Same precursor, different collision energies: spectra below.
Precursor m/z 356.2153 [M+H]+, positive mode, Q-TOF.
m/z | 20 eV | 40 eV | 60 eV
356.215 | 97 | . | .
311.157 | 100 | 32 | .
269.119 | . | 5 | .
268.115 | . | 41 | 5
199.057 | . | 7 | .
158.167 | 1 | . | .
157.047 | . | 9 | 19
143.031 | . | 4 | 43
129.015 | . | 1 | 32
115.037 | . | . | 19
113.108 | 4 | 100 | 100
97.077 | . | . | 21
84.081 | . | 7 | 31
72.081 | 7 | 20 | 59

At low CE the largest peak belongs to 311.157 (C16H21F2N2O2+); by high CE, 113.108 (C6H13N2+) is largest.
1. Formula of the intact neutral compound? C18H27F2N3O2
2. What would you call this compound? 4-(2,4-difluorophenoxy)-1-{4-[2-(dimethylamino)ethyl]piperazin-1-yl}butan-1-one
3. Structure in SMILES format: Fc1cc(F)ccc1OCCCC(=O)N1CCN(CCN(C)C)CC1
